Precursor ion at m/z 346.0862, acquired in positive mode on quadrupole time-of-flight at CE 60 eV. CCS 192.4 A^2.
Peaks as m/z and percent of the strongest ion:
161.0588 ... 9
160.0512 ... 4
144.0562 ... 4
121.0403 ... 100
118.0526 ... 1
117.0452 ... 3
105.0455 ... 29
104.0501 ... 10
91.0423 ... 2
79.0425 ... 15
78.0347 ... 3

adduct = [M+H]+
neutral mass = 345.0783
precursor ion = C16H16N3O4S+
fragments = 160.0512 C8H6N3O+, 144.0562 C8H6N3+, 79.0425 C5H5N+, 78.0347 C5H4N+
formula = C16H15N3O4S
rdbe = 11
groups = aniline nitrogen; sulfonamide; benzene ring; pyridine
smiles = CCOc1cccc(S(=O)(=O)Nc2cc(-c3cccnc3)on2)c1
